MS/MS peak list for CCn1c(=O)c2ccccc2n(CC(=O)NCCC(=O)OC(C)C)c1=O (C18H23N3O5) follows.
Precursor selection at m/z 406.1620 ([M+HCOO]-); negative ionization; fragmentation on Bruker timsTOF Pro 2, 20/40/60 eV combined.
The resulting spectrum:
246.089=1000 <C12H12N3O3->|360.157=984 <C18H22N3O5->|189.066=358 <C10H9N2O2->|203.083=309 <C11H11N2O2->|
189.072=106|132.046=89|161.036=63 <C8H5N2O2->|175.053=50 <C9H7N2O2->|
145.042=45 <C8H5N2O->|300.104=42 <C15H14N3O4->|318.107=24|228.080=24|
301.107=22
Ion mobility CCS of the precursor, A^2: 198.1
